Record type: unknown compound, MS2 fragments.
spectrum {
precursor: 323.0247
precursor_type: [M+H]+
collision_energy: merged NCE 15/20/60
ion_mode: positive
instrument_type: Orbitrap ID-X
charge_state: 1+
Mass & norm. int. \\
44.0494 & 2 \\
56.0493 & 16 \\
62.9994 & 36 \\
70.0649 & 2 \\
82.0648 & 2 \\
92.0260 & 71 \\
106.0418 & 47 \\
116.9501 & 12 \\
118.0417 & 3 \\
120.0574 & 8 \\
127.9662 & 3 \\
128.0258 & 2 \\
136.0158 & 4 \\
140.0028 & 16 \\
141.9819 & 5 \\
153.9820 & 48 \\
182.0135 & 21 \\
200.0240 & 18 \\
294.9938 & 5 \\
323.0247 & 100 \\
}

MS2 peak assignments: 294.9938 C7H15Cl3N2O2P+; 153.9820 C3H6ClNO2P+; 140.0028 C4H8Cl2N+; 120.0574 C5H11ClN+; 106.0418 C4H9ClN+; 92.0260 C2H7NOP+; 62.9994 CH4OP+; 56.0493 C3H6N+. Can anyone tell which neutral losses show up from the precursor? C2H4 (ethylene) to 294.9938. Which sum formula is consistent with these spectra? C9H18Cl3N2O2P. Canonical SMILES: O=P1(N(CCCl)CCCl)OCCCN1CCCl. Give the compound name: Trofosfamide.
